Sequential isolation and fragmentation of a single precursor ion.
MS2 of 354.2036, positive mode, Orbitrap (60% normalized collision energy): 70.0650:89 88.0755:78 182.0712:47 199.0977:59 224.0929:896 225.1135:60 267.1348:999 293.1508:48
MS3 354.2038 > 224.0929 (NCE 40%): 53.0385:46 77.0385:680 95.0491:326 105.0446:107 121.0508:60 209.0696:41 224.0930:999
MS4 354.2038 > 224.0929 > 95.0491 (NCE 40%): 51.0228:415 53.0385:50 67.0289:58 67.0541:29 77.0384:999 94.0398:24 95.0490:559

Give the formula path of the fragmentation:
C18H24N7O+ -(C6H14N2O)-> C12H10N5+
The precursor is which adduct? [M+H]+. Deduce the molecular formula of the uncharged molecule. C18H23N7O. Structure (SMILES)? Cn1ncc2c(Nc3ccccc3)nc(N3CCN(CCO)CC3)nc21.
